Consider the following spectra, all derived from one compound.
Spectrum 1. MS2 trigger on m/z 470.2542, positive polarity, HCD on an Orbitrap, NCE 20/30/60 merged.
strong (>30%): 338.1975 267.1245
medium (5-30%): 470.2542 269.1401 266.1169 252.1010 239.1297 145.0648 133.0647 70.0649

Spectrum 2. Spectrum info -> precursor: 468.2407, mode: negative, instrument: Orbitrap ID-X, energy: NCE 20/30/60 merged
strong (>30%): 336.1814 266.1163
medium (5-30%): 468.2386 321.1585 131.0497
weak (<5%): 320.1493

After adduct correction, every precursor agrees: 469.2469 from 470.2542 as [M+H]+, 469.2480 from 468.2407 as [M-H]-.
1. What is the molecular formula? C28H31N5O2
2. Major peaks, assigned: from the [M-H]- precursor, 336.1814 C19H22N5O-, 131.0497 C9H7O-
3. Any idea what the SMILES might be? CC1(C)C(=O)N(C2CCc3c(O)cccc32)c2nc(Nc3cccc(CN4CCCC4)c3)ncc21
